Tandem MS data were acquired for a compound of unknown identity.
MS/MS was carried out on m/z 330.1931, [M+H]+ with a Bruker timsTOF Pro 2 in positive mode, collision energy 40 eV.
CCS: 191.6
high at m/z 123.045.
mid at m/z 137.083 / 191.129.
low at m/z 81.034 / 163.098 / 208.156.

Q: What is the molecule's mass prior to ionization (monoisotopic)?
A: 329.1852
Q: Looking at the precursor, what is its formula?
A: C17H24N5O2+
Q: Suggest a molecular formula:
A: C17H23N5O2
Q: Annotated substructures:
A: amide, aniline nitrogen, piperidine, furan, pyrimidine
Q: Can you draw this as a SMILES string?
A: CNc1cc(N2CCC(NC(=O)c3cc(C)oc3C)CC2)ncn1
